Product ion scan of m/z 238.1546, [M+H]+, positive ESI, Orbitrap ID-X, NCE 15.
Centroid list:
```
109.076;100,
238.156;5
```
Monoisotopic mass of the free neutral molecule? 237.1477. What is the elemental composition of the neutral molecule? C12H19N3O2. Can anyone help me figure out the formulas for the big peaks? 109.076 C6H9N2+. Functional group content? carboxylic acid; tertiary amine; piperidine; pyrazole. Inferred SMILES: c1(C)c(CN2CCCC(C(=O)O)C2)cnn1C.
